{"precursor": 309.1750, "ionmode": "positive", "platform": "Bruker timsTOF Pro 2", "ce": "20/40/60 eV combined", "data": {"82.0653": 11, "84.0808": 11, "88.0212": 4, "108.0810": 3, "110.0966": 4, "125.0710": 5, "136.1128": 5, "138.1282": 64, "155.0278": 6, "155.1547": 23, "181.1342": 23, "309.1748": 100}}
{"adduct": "[M+H]+", "candidate_formulas": "C15H24N4OS (+2.1 ppm), C14H26ClFN2O2 (+3.4 ppm), C16H25N2O2P (+7.7 ppm); 22 CHNOPSFCl formulas within 10 ppm", "formula": "C15H24N4OS", "fragments": "181.1342 C10H17N2O+, 155.1547 C9H19N2+, 138.1282 C9H16N+", "rdbe": "6", "smiles": "C=C(C)CN1CCC(NC(=O)Nc2sc(C)nc2C)CC1"}
